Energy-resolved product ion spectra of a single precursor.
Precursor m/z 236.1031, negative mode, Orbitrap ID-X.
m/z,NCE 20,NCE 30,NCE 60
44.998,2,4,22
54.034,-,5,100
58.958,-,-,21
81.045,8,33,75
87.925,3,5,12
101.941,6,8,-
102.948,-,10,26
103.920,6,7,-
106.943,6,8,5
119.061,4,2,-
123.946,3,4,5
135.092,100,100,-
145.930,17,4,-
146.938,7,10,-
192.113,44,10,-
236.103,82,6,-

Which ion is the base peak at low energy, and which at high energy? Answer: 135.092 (C8H11N2-) and 54.034 (C3H4N-), respectively.
ADDUCT	[M-H]-
FRAGMENTS	192.113 C10H14N3O-; 135.092 C8H11N2-; 81.045 C4H5N2-; 54.034 C3H4N-; 44.998 CHO2-
FORMULA	C11H15N3O3
SMILES	CN1C(=O)CCC(C(=O)O)C1c1ccnn1C
